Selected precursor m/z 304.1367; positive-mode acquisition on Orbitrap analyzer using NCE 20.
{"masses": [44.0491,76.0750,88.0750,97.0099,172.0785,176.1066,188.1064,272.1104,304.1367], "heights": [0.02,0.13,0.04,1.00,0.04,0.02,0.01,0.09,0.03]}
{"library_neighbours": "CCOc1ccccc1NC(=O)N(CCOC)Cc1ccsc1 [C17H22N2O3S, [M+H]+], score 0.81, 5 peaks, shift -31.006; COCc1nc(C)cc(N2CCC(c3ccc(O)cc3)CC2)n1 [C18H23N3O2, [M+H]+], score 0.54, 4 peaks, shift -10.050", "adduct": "[M+H]+", "candidate_formulas": "C17H21NO2S (+0.4 ppm), C14H22FNO3S (-3.4 ppm), C11H24Cl2FN3O (+4.5 ppm); 15 CHNOPSFCl formulas within 5 ppm", "formula": "C17H21NO2S", "precursor_ion": "C17H22NO2S+", "smiles": "COCCN(Cc1ccsc1)C(=O)CCc1ccccc1"}
